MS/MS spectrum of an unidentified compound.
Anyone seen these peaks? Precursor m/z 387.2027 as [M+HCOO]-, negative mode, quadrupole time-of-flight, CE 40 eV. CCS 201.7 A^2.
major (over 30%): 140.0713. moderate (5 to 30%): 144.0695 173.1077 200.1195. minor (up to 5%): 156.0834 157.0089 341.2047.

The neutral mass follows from [M+HCOO]- as 387.2027 - 44.9982 = 342.2045 Da.
Elemental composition C19H26N4O2 (-3.2 ppm, RDBE 9), picked from 33 formulas within 10 ppm.
Taking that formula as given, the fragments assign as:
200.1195 C12H14N3-, loss of C8H13NO4
173.1077 C11H13N2-, loss of C9H14N2O4
140.0713 C7H10NO2-, loss of C13H17N3O2
Cleavage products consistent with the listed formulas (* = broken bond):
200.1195 *Nc1cnn(-c2ccccc2C)c1CC
140.0713 *C(=O)NC1CCCCC1O
Match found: C19H26N4O2 / CCc1c(NC(=O)NC2CCCCC2O)cnn1-c1ccccc1C
